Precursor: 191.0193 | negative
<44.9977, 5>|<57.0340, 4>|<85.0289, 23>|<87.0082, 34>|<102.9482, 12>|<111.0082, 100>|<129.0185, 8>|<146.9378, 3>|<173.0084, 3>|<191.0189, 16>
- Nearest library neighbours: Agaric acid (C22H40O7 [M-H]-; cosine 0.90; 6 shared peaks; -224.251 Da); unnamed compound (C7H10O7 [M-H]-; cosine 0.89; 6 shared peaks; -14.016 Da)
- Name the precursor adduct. [M-H]-
- Monoisotopic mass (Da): 192.0270
- Formulas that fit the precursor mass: C7H7ClF2N2 (0.0 ppm), C6H8O7 (-2.2 ppm), C7H9FO3S (+4.9 ppm); 4 CHNOPSFCl formulas within 5 ppm
- Which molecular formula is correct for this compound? C6H8O7
- Chemotaxonomic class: Organic acids and derivatives > Carboxylic acids and derivatives > Tricarboxylic acids and derivatives
- Give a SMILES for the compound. O=C(O)CC(O)(CC(=O)O)C(=O)O
- Substance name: citric acid
- Which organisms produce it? Caenorhabditis elegans, Aronia melanocarpa, Vaccinium macrocarpon, Punica granatum and others
- Instrument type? Orbitrap ID-X
- Which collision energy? NCE 20%
